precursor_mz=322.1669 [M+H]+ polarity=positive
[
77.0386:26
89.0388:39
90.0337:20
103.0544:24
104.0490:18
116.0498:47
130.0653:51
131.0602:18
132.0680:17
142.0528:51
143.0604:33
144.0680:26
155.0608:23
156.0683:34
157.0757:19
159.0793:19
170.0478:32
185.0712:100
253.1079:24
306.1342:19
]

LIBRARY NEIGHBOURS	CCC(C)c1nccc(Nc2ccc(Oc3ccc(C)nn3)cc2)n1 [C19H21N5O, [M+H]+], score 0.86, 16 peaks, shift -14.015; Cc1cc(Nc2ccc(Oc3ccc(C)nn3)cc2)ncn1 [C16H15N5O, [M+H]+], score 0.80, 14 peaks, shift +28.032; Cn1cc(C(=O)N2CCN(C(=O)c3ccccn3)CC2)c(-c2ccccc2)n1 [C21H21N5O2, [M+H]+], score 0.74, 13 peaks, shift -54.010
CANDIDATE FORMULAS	C18H19N5O (+2.1 ppm), C12H21F2N5O3 (-5.1 ppm), C17H23NO5 (+6.2 ppm); 26 CHNOPSFCl formulas within 10 ppm
FORMULA	C18H19N5O
DIAGNOSTIC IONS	77.0386 = phenyl
GROUPS	aniline nitrogen; benzene ring; pyrimidine
SMILES	Cc1ccc(Oc2ccc(Nc3ccnc(C(C)C)n3)cc2)nn1
INSTRUMENT	Bruker timsTOF Pro 2
COLLISION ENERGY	60 eV
CCS	189.7
